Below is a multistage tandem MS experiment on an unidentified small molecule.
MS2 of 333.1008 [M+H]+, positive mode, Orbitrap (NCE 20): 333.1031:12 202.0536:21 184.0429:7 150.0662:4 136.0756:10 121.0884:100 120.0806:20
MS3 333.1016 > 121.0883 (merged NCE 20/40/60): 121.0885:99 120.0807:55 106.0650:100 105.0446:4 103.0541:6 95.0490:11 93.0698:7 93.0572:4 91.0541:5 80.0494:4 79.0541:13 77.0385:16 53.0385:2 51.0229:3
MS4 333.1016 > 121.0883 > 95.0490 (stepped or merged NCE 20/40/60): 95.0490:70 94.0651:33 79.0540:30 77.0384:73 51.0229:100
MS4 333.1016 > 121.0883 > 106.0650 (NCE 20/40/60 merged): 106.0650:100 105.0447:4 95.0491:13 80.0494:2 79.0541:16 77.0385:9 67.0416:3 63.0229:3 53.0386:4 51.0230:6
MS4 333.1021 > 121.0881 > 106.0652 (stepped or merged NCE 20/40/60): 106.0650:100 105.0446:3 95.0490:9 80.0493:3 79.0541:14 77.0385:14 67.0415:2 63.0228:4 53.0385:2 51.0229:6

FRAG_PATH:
C15H17N4O3S+ -(C7H6N3O3S)-> C8H11N+ -(CH3)-> C7H8N+
C15H17N4O3S+ -(C7H6N3O3S)-> C8H11N+ -(CH3)-> C7H8N+
formula: C15H16N4O3S
smiles: c1nn(C)c(=O)c2cc(S(=O)(=O)Nc3ccc(C)c(C)c3)cn12
name: N-(3,4-DIMETHYLPHENYL)-2-METHYL-1-OXO-1H,2H-PYRROLO[1,2-D][1,2,4]TRIAZINE-7-SULFONAMIDE
